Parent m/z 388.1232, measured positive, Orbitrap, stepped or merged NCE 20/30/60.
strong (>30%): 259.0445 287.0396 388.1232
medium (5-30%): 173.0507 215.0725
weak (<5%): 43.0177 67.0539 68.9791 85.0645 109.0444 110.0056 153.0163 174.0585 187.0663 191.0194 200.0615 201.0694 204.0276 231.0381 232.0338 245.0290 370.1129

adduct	[M+H]+
candidate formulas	C15H22ClF4N3S (0.0 ppm), C18H18FN5O2S (-1.6 ppm), C12H26ClN5O3S2 (-1.6 ppm), C15H20Cl2FN7 (+4.6 ppm); 64 CHNOPSFCl formulas within 5 ppm
formula	C18H18FN5O2S
diagnostic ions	109.0444 = fluorobenzyl
groups	amide, thioether, benzene ring, aryl fluoride
smiles	C(NC(=O)CSc1nnc2ccc(-c3ccc(F)cc3)nn12)C1CCCO1
